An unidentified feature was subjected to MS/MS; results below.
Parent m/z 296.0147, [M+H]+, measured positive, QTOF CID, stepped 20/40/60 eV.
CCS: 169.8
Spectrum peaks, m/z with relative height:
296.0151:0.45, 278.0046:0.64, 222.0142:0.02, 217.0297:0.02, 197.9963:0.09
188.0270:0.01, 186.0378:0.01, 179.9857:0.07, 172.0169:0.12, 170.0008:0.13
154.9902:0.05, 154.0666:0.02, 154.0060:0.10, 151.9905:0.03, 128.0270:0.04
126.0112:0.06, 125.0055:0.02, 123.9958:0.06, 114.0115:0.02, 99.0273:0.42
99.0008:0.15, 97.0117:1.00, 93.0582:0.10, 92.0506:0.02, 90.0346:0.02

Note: [M+H]+ assumed; M = 296.0147 - 1.0073 = 295.0074 Da.
Mass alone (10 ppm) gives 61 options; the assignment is C13H10ClNO3S, error +1.5 ppm, RDBE 9.
Fragment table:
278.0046 C13H9ClNO2S+, loss of water (H2O)
172.0169 C7H7ClNO2+, loss of C6H4OS
170.0008 C7H5ClNO2+, loss of C6H6OS
99.0273 C5H7S+, loss of C8H4ClNO3
97.0117 C5H5S+, loss of C8H6ClNO3
Pieces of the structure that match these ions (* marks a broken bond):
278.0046 *C(=O)c1cc(Cl)cc(NC(=O)Cc2cccs2)c1
172.0169 *Nc1cc(Cl)cc(C(=O)O)c1
170.0008 *Nc1cc(Cl)cc(C(=O)O)c1
99.0273 *Cc1cccs1
This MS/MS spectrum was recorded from c1(C(=O)O)cc(Cl)cc(NC(=O)Cc2cccs2)c1, which has the formula C13H10ClNO3S.
